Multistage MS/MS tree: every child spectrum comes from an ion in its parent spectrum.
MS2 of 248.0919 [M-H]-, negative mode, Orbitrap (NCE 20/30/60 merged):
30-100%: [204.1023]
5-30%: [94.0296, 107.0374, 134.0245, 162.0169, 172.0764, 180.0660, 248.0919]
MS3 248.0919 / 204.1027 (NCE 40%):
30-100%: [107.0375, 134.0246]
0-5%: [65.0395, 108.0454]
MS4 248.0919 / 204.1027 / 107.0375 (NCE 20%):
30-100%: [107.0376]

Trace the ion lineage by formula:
C13H14NO4-, minus CO2 gives C12H14NO2-, minus C6H9O gives C6H5NO-
- Which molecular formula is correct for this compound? C13H15NO4
- Inferred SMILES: COc1ccccc1N1CC(C(=O)O)CCC1=O
